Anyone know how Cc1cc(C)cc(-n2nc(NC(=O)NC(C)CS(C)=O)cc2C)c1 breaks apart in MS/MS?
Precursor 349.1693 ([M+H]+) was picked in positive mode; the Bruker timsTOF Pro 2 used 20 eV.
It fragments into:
{"mz": [122.0638,124.0603,202.1346,228.1139,285.1715,349.1693],
 "height": [37,2,7,100,2,4]}
CCS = 190.7
